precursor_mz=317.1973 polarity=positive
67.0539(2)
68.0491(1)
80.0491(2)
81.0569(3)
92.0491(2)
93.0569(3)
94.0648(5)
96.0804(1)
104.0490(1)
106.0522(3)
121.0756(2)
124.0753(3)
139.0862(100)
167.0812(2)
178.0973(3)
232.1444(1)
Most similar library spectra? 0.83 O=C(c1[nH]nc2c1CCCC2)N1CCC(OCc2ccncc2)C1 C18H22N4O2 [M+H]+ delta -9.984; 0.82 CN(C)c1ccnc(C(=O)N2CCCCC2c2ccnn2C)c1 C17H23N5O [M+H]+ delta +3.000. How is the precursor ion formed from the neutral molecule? [M+H]+. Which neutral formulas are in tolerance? C8H26FN8O2P (0.0 ppm), C17H24N4O2 (+0.3 ppm), C14H28ClF3N2 (+2.3 ppm); 12 CHNOPSFCl formulas within 5 ppm. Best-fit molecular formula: C17H24N4O2. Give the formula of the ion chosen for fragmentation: C17H25N4O2+. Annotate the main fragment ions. 139.0862 C7H11N2O+, 124.0753 C7H10NO+, 106.0522 C6H6N2+, 94.0648 C6H8N+. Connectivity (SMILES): CN(C)c1ccnc(C(=O)N2CCC(N3CCCC3=O)CC2)c1. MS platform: Orbitrap ID-X. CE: NCE 60%.
